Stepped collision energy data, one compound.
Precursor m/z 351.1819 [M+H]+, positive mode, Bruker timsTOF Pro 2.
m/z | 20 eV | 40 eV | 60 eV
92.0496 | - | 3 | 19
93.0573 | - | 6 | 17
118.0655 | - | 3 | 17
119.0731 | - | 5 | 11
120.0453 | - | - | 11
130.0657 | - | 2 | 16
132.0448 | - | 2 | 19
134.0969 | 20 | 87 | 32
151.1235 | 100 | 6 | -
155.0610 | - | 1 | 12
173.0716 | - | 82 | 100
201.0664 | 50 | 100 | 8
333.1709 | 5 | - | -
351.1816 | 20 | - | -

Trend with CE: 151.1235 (C9H15N2+) dominant early, 173.0716 (C10H9N2O+) dominant late.
- Which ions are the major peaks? 201.0664 C11H9N2O2+; 173.0716 C10H9N2O+; 155.0610 C10H7N2+; 151.1235 C9H15N2+; 134.0969 C9H12N+; 132.0448 C8H6NO+; 130.0657 C9H8N+; 120.0453 C7H6NO+
- What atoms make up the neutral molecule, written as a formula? C20H22N4O2
- Any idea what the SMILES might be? CC(C)C(NC(=O)CCc1nc2ccccc2c(=O)[nH]1)c1ccccn1
